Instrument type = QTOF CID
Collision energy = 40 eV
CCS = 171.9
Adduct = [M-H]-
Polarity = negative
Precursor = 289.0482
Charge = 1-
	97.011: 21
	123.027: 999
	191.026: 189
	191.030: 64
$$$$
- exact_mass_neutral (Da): 290.0548
- Possible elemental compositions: C14H14N2OS2 (+2.5 ppm), C16H15ClOS (+7.8 ppm), C7H11FN8S2 (+7.8 ppm); 61 CHNOPSFCl formulas within 10 ppm
- Which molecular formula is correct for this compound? C14H14N2OS2
- Annotated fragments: 123.027 C7H7S-
- SMILES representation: O=C(Nc1nc(C2CC2)cs1)c1sccc1C1CC1
- Annotated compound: 3-cyclopropyl-N-(4-cyclopropyl-1,3-thiazol-2-yl)thiophene-2-carboxamide
